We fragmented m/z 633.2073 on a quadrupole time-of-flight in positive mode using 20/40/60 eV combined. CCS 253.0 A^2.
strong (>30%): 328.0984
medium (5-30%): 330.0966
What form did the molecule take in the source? [2M+Na]+
Neutral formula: C16H19NO3S
